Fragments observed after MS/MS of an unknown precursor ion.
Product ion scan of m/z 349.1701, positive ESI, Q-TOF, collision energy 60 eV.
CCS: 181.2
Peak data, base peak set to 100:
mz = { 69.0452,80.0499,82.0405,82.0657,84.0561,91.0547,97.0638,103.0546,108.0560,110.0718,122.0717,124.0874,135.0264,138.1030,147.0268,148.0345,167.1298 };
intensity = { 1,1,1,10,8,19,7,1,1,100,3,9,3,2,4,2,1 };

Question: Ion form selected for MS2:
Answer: [M+H]+
Question: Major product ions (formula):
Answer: 147.0268 C9H7S+, 124.0874 C6H10N3+, 110.0718 C5H8N3+, 91.0547 C7H7+, 84.0561 C3H6N3+, 82.0657 C5H8N+
Question: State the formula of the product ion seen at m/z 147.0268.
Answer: C9H7S+
Question: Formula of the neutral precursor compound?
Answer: C17H24N4O2S
Question: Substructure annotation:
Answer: sulfonamide; benzene ring; piperidine
Question: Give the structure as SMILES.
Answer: CC(C)c1ccccc1S(=O)(=O)N1CCC(c2nncn2C)CC1
